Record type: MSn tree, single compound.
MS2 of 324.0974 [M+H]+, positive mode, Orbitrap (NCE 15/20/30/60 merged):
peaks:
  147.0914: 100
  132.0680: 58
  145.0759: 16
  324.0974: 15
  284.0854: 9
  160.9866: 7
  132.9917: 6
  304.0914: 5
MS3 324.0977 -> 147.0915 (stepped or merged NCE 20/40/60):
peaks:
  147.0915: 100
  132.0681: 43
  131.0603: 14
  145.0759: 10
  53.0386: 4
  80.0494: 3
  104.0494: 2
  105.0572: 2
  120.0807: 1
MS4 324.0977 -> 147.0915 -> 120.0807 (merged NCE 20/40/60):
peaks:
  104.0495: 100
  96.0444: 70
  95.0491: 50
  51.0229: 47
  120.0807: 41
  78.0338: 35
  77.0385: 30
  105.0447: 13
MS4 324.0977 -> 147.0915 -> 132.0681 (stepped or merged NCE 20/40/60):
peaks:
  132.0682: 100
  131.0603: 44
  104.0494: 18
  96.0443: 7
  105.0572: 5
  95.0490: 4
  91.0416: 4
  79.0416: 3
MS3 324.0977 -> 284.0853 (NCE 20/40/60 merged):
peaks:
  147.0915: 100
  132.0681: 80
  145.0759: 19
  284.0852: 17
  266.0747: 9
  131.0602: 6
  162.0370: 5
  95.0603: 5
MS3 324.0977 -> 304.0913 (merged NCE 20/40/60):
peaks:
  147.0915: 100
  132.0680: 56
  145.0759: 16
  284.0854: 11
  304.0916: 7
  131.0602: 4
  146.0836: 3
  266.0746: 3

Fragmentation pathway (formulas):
C15H16F2N3OS+ -(C6H5F2NOS)-> C9H11N2+ -(CHN)-> C8H10N+
C15H16F2N3OS+ -(C6H5F2NOS)-> C9H11N2+ -(CH3)-> C8H8N2+
C15H16F2N3OS+ -(F2H2)-> C15H14N3OS+
C15H16F2N3OS+ -(FH)-> C15H15FN3OS+
{"formula": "C15H15F2N3OS", "smiles": "Cc1ccnc(C(NC(=O)c2ccsc2C(F)F)C2CC2)n1"}
